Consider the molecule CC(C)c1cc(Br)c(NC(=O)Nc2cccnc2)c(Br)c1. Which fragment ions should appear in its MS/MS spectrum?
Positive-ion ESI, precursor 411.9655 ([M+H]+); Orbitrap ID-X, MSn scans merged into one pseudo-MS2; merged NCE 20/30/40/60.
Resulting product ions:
strong (>30%): 121.0395
medium (5-30%): 56.0495 78.0338 79.0416 93.0447 94.0287 95.0602 96.0443
